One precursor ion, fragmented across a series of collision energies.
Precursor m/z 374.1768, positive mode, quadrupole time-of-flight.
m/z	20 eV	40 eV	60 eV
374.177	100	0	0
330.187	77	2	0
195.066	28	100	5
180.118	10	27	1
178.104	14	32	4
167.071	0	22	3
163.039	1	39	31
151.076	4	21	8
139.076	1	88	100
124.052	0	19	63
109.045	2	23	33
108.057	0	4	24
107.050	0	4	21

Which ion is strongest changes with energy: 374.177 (C21H25FNO4+) at the low end, 139.076 (C8H11O2+) at the high end.
1. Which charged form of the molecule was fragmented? [M+H]+
2. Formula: C21H24FNO4
3. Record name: 2-(3,5-dimethoxyphenyl)-2-[4-(4-fluorophenyl)-2-methylpyrrolidin-1-yl]acetic acid
4. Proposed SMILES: COc1cc(OC)cc(C(C(=O)O)N2CC(c3ccc(F)cc3)CC2C)c1
